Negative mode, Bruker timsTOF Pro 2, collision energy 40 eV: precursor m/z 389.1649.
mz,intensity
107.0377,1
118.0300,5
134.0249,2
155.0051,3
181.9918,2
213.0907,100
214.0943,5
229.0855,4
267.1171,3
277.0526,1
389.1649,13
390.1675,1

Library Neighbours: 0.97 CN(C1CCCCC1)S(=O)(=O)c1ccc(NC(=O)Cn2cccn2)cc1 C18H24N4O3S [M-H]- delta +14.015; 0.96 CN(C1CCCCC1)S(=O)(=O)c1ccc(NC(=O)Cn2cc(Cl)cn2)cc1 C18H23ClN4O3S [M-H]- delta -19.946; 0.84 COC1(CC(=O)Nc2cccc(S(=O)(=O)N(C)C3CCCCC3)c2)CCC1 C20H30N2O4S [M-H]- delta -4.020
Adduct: [M-H]-
Neutral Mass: 390.1726
Formula: C19H26N4O3S
Fragments: 118.0300 C7H4NO-
Smiles: c1cc(S(=O)(=O)N(C)C2CCCCC2)ccc1NC(=O)Cn1cc(C)cn1
Name: N-{4-[cyclohexyl(methyl)sulfamoyl]phenyl}-2-(4-methyl-1H-pyrazol-1-yl)acetamide
